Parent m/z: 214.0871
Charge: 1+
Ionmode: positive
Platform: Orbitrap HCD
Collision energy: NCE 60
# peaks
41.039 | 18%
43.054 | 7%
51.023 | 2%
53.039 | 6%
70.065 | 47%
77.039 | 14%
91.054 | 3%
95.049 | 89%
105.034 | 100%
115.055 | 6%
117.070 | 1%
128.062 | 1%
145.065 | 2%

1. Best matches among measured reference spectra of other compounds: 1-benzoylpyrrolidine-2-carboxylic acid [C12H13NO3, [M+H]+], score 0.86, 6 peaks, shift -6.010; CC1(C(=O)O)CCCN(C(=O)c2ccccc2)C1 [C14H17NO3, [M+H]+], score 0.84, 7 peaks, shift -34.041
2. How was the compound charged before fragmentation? [M+H-H2O]+
3. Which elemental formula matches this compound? C13H13NO3
4. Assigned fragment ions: 105.034 C7H5O+, 95.049 C6H7O+, 77.039 C6H5+, 70.065 C4H8N+, 53.039 C4H5+, 43.054 C3H7+, 41.039 C3H5+
5. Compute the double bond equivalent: 8
6. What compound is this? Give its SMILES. O=C(c1ccccc1)N1CC2CC1(C(=O)O)C2
7. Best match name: 2-benzoyl-2-azabicyclo[2.1.1]hexane-1-carboxylic acid
